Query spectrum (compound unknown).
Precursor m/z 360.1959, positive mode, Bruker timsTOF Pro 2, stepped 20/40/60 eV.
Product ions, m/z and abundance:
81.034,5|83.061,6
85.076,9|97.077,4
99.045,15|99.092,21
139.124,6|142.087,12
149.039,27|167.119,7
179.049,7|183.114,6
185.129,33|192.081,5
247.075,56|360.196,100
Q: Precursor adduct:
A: [M+H]+
Q: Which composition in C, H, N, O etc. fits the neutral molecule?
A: C16H29N3O4S
Q: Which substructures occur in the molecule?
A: carboxylic acid, tertiary amine, sulfonamide, piperazine
Q: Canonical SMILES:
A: N1(CC2(C(=O)O)CC2)CCN(S(=O)(=O)N(C)C2CCCCC2)CC1
